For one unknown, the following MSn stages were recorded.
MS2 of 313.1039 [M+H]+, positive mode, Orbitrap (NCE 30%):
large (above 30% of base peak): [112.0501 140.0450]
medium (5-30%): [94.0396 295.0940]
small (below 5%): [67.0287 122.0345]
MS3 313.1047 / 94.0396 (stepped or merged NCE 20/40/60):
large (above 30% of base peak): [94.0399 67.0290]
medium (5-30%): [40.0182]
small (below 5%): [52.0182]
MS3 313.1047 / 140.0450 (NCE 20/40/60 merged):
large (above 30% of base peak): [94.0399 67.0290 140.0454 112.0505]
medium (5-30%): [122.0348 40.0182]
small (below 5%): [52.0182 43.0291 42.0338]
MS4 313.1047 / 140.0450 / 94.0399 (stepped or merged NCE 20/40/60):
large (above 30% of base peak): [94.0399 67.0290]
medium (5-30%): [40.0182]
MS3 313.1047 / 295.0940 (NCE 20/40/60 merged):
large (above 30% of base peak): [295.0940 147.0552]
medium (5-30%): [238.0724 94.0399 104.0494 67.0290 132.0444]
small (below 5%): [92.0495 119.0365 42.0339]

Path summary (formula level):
C14H13N6O3+, minus C10H9N3O3 gives C4H4N3+
C14H13N6O3+, minus H2O gives C14H11N6O2+
{"formula": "C14H12N6O3", "smiles": "Nc1nccnc1C(=O)Nc1cccc(N2C(=O)CNC2=O)c1"}
